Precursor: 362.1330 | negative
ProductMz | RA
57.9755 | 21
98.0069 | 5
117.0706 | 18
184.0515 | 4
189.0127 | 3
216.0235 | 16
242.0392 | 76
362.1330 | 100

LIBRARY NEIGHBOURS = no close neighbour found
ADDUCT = [M-H]-
FORMULA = C21H21N3OS
FRAGMENTS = 242.0392 C12H8N3OS-; 216.0235 C10H6N3OS-; 184.0515 C10H6N3O-; 117.0706 C9H9-
SMILES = CCC(C(=O)Nc1cccc(-c2cn3c(n2)SCC3)c1)c1ccccc1
INSTRUMENT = Orbitrap ID-X, MSn scans merged into one pseudo-MS2
COLLISION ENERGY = NCE 20/30/40/60 merged
